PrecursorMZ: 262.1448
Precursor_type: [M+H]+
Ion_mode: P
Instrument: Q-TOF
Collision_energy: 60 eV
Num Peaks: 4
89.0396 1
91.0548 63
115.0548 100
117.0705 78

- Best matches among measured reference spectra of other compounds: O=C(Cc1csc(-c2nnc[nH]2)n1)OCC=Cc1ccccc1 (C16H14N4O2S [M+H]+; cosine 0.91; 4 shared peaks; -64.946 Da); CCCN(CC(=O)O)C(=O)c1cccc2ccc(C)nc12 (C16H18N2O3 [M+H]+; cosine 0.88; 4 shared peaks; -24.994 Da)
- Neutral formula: C15H19NO3
- Peak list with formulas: 117.0705 C9H9+; 115.0548 C9H7+; 91.0548 C7H7+
- Annotated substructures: ester, amide, methoxy, benzene ring
- What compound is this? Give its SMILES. c1ccc2c(c1)C(C(=O)N(C)C(C)C(=O)OC)CC2
